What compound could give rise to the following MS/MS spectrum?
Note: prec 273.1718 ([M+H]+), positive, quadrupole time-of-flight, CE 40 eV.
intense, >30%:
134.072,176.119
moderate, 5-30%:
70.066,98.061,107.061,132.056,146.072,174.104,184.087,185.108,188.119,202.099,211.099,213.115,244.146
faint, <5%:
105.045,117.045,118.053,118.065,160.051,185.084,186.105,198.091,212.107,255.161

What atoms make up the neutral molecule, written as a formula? C15H20N4O
Output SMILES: c12cc(NC(=O)C3CCNC3)ccc1nn(C(C)C)c2
